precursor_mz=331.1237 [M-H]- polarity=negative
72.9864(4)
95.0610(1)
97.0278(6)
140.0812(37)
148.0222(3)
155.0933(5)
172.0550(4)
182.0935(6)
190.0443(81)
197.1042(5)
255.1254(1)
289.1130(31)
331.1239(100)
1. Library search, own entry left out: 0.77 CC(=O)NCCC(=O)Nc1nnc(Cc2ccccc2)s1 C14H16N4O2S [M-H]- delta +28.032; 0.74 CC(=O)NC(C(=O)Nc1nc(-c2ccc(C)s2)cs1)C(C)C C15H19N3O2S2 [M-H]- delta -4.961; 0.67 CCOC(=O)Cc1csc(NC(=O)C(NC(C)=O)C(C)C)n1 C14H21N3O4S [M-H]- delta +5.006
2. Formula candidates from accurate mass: C16H20N4O2S (+0.8 ppm), C11H23F3N4S2 (-1.9 ppm), C13H21FN4O3S (-2.6 ppm); 62 CHNOPSFCl formulas within 10 ppm
3. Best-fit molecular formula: C16H20N4O2S
4. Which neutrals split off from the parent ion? C2H2O (ketene) to 289.1130
5. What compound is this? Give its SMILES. CC(=O)NC(C(=O)Nc1nnc(Cc2ccccc2)s1)C(C)C
6. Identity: N-(5-benzyl-1,3,4-thiadiazol-2-yl)-2-acetamido-3-methylbutanamide
7. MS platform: Bruker timsTOF Pro 2
8. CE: 20/40/60 eV combined
9. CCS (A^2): 188.0
